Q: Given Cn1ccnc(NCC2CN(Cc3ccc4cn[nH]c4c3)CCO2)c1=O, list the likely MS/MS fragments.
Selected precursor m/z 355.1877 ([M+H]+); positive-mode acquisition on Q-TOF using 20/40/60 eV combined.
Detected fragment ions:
# > 30 %
131.0610 [C8H7N2+]; 225.1353 [C10H17N4O2+]; 355.1882 [C18H23N6O2+]
# 5–30 %
77.0387 [C6H5+]; 138.0668 [C6H8N3O+]; 164.0826 [C8H10N3O+]
# ≤ 5 %
100.0758 [C5H10NO+]; 103.0546; 104.0507; 111.0558 [C5H7N2O+]; 126.0666 [C5H8N3O+]; 182.0935 [C8H12N3O2+]
